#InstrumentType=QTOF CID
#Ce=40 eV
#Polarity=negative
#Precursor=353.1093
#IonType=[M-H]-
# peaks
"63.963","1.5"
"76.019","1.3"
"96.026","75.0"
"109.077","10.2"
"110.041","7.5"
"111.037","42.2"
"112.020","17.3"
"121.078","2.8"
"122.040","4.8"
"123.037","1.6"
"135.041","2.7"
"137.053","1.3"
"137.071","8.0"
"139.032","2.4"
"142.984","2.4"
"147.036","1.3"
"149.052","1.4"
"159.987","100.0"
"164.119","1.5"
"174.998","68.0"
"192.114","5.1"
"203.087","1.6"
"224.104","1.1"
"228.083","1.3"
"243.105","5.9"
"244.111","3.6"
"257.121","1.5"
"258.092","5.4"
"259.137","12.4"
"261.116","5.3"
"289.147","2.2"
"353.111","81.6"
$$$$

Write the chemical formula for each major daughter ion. 174.998 C5H4FN2O2S-, 159.987 C5H3FNO2S-, 137.071 C7H9N2O-, 109.077 C6H9N2-, 96.026 C5H3FN-
Molecular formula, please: C15H19FN4O3S
RDBE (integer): 8
Tentative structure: Cc1nn(C)c(C)c1C1OCCC1NS(=O)(=O)c1cncc(F)c1
